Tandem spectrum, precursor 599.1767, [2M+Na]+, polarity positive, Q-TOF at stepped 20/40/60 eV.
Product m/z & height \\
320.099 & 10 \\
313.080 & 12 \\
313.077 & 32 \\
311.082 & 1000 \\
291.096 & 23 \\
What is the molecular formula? C15H16N2O2S
Annotate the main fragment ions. 311.082 C15H16N2NaO2S+
